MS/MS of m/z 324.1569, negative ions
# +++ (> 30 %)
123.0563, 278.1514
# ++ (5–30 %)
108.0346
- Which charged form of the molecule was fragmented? [M+HCOO]-
- What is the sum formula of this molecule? C14H21N3O3
- What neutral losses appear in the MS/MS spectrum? CH2O2 (formic acid from the adduct) to 278.1514
- SMILES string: C1(CC)(NC(=O)Nc2cccnc2OC)CCOCC1
- Instrument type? Bruker timsTOF Pro 2
- Energy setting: 20 eV
- CCS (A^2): 177.8
